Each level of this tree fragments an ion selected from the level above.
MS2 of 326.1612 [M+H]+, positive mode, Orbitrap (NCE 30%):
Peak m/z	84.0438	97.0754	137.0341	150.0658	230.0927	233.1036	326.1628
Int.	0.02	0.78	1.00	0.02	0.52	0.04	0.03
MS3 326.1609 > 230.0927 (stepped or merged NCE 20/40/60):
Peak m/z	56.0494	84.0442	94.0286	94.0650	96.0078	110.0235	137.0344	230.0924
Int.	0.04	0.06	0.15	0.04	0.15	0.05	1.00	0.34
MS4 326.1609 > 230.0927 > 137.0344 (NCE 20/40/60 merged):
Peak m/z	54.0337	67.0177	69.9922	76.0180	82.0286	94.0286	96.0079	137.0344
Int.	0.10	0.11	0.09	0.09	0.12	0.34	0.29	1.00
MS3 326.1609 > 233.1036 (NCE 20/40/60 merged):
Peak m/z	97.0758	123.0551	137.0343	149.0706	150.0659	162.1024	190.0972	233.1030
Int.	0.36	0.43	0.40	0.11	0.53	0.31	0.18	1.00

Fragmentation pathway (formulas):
C17H20N5O2+ -(C5H8N2)-> C12H12N3O2+ -(C6H7N)-> C6H5N2O2+
C17H20N5O2+ -(C6H7N)-> C11H13N4O2+
formula: C17H19N5O2
smiles: CC1=C(C(=O)Nc2ccccc2)C(c2cn(C)nc2C)NC(=O)N1
